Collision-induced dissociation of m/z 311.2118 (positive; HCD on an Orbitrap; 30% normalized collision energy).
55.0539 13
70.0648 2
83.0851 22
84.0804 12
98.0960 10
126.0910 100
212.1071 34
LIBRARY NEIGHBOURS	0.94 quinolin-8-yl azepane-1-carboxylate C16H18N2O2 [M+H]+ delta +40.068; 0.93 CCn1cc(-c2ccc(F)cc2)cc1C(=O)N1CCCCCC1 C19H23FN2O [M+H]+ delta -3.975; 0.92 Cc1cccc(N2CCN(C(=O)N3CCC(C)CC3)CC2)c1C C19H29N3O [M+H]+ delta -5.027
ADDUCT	[M+H]+
CANDIDATE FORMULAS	C20H26N2O (0.0 ppm), C12H28ClFN6 (-0.9 ppm), C10H24F2N8O (+1.3 ppm), C12H30N4O3S (+2.1 ppm), C17H27FN2O2 (-3.7 ppm); 6 CHNOPSFCl formulas within 5 ppm
FORMULA	C20H26N2O
DIAGNOSTIC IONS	84.0804 = tetrahydropyridinium (piperidine type)
SMILES	CCn1cc(-c2ccc(C)cc2)cc1C(=O)N1CCCC(C)C1
NAME	1-[1-ETHYL-4-(4-METHYLPHENYL)-1H-PYRROLE-2-CARBONYL]-3-METHYLPIPERIDINE
